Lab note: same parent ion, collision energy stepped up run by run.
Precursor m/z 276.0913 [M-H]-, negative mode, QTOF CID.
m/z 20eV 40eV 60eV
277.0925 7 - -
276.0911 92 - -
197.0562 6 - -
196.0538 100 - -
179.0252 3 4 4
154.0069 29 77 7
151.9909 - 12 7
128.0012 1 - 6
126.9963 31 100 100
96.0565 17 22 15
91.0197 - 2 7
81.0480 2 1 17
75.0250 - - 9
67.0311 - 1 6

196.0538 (C10H11ClNO-) rules the low-energy spectrum, and 126.9963 (C6H4ClO-) rules the high-energy one.
Question: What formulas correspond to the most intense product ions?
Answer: 196.0538 C10H11ClNO-; 154.0069 C7H5ClNO-; 151.9909 C7H3ClNO-; 126.9963 C6H4ClO-; 96.0565 C4H6N3-
Question: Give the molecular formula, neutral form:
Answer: C14H16ClN3O
Question: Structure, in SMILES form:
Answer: Clc1cccc2c1OCCCC2NCc1ncc[nH]1
